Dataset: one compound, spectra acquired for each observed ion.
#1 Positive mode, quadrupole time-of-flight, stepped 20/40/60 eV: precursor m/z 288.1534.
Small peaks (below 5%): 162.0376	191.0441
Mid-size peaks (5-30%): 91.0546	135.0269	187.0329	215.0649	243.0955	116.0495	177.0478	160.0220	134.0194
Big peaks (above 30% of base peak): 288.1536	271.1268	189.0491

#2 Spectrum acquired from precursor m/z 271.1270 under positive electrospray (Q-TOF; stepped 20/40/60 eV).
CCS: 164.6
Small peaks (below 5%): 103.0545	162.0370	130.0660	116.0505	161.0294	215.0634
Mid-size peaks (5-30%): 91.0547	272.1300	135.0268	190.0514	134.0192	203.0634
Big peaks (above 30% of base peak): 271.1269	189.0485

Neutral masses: 287.1461 from 288.1534 as [M+H]+, 287.1463 from 271.1270 as [M+H-NH3]+.
- Suggest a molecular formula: C16H21N3S
- Propose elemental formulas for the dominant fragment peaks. from the [M+H]+ precursor, 271.1268 C16H19N2S+, 215.0649 C12H11N2S+, 189.0491 C10H9N2S+, 187.0329 C10H7N2S+, 91.0546 C7H7+
- Predicted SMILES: c1(N2CCC(CCN)CC2)ncc(-c2ccccc2)s1
